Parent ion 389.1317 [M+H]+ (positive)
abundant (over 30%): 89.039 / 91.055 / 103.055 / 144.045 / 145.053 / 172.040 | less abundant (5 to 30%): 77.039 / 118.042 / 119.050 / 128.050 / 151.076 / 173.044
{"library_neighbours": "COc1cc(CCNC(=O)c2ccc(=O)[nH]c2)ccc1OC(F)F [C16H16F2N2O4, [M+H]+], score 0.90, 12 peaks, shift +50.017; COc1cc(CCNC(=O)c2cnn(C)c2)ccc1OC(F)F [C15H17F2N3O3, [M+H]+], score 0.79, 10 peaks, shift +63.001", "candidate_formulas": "C20H18F2N2O4 (+2.5 ppm), C12H23ClF2N6O2S (-4.0 ppm), C28H17FO (-4.9 ppm), C22H25ClO2S (-5.0 ppm), C18H26ClO5P (+9.8 ppm); 149 CHNOPSFCl formulas within 10 ppm", "formula": "C20H18F2N2O4", "fragments": "119.050 C8H7O+", "smiles": "COc1ccc(CCNC(=O)c2c[nH]c(=O)c3ccccc23)cc1OC(F)F", "instrument": "Bruker timsTOF Pro 2", "collision_energy": "60 eV", "ccs": "185.1"}
